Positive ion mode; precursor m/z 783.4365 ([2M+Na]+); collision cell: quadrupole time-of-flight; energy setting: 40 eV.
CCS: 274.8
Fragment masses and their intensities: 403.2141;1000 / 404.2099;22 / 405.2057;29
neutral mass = 380.2246
formula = C19H32N4O2S
